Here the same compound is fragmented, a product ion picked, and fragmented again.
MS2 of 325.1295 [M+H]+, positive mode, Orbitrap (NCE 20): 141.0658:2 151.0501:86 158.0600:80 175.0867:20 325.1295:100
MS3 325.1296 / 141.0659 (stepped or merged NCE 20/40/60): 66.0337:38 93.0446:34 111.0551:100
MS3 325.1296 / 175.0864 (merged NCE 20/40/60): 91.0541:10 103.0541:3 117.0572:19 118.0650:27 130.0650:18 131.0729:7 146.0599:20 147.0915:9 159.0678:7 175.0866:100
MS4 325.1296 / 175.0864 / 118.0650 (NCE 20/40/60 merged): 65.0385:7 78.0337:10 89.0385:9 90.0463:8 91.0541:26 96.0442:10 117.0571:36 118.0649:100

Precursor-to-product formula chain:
C17H17N4O3+, minus C7H6N2O2 gives C10H11N2O+, minus C2H3NO gives C8H8N+
Based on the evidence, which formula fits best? C17H16N4O3
2D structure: Cc1cc(=O)n(CC(=O)NCc2ccc(-c3ccoc3)nc2)cn1
